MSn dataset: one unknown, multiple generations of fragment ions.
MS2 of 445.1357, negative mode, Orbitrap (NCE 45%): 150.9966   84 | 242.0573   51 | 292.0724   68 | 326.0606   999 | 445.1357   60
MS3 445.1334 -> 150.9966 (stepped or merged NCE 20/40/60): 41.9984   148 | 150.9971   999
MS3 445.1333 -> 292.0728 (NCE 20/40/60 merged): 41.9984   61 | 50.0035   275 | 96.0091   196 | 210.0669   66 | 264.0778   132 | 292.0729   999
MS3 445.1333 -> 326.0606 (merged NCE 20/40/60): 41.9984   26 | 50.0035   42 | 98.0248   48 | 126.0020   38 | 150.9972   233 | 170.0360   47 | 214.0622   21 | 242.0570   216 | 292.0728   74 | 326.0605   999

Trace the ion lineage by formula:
C24H21N4O3S- -(C18H18N2O2)-> C6H3N2OS-
C24H21N4O3S- -(C8H9N)-> C16H12N3O3S-
Q: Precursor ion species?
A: [M-H]-
Q: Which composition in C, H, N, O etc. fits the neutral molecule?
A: C24H22N4O3S
Q: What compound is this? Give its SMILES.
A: O=C(Nc1nc2c(s1)CN(Cc1ccccc1)CC2)c1cccc(N2C(=O)CCC2=O)c1
